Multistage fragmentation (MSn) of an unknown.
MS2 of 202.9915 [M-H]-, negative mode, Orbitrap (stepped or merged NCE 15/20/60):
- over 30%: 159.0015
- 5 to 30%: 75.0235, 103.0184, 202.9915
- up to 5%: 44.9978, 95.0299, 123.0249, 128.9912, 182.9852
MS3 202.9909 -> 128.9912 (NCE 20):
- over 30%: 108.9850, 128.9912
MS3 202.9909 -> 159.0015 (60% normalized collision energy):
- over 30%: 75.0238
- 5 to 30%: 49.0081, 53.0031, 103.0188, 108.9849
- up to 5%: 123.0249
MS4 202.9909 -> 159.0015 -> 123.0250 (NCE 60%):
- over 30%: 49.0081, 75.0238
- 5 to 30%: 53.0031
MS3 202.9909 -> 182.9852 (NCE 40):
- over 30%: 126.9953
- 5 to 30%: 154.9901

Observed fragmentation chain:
C8H5ClFO3- -(C2H2O3)-> C6H3ClF-
C8H5ClFO3- -(CO2)-> C7H5ClFO- -(ClH)-> C7H4FO-
C8H5ClFO3- -(FH)-> C8H4ClO3-
Q: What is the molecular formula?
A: C8H6ClFO3
Q: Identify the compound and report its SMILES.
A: O=C(O)C(O)c1ccc(Cl)cc1F
